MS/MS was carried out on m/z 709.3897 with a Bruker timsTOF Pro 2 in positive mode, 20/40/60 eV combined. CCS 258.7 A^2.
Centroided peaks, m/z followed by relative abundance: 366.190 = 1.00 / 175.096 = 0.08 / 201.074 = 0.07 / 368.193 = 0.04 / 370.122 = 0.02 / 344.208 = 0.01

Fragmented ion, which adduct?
[2M+Na]+
Exact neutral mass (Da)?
343.2008
Which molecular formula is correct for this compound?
C18H25N5O2
Tentative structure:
COc1ccc(C)cc1C(C)NC(=O)NCCc1nnc2n1CCC2
Substance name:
1-[1-(2-methoxy-5-methylphenyl)ethyl]-3-(2-{5H,6H,7H-pyrrolo[2,1-c][1,2,4]triazol-3-yl}ethyl)urea
